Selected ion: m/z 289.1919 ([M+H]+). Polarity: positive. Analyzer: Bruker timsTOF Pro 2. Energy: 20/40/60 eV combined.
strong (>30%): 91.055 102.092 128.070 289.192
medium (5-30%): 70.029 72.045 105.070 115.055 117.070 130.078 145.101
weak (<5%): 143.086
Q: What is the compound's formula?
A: C17H24N2O2
Q: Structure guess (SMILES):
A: C1CN(C(=O)NC(Cc2ccccc2)C2CC2)C(C)CO1
